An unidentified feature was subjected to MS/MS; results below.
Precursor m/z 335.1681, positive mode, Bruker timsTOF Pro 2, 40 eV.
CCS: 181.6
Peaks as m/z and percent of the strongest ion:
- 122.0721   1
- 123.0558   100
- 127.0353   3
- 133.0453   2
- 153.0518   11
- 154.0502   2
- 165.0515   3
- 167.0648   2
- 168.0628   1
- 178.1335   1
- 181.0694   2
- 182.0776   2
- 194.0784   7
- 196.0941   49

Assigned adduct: [M+H]+. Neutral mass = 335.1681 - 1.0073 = 334.1608 Da.
Taking C17H20F2N4O from the 41 candidates at 10 ppm (+0.9 ppm error, RDBE 9).
MS2 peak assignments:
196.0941 C11H12F2N+, loss of C6H9N3O
194.0784 C11H10F2N+, loss of C6H11N3O
165.0515 C10H7F2+, loss of C7H14N4O
153.0518 C9H7F2+, loss of C8H14N4O
127.0353 C7H5F2+, loss of C10H16N4O
123.0558 C6H7N2O+, loss of C11H14F2N2
Which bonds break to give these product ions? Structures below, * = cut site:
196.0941 *C1CCN(C)C1c1ccc(F)c(F)c1
194.0784 *C1CCN(C)C1c1ccc(F)c(F)c1
127.0353 *C(*)c1ccc(F)c(F)c1
123.0558 *C(=O)c1cc(C)n(C)n1
Everything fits N-[2-(3,4-difluorophenyl)-1-methylpyrrolidin-3-yl]-1,5-dimethyl-1H-pyrazole-3-carboxamide, C17H20F2N4O, SMILES Cc1cc(C(=O)NC2CCN(C)C2c2ccc(F)c(F)c2)nn1C.
Note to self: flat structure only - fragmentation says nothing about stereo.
